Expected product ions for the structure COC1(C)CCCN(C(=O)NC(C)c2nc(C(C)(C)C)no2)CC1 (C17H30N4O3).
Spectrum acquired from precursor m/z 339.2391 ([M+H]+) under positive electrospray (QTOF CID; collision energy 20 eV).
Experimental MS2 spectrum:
{"mz": [307.2137, 138.0919, 170.1181, 196.1085, 112.1125, 170.1294, 339.2400, 96.0815, 102.0553, 95.0860, 181.1342, 110.0967], "intensity": [1.00, 0.70, 0.30, 0.12, 0.11, 0.10, 0.08, 0.05, 0.04, 0.04, 0.02, 0.02], "annotation": ["C16H27N4O2+", "C8H12NO+", "C9H16NO2+", "C9H14N3O2+", "C7H14N+", "C8H16N3O+", "C17H31N4O3+", "C6H10N+", "", "C7H11+", "C10H17N2O+", "C7H12N+"]}
Ion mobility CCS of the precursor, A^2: 184.1
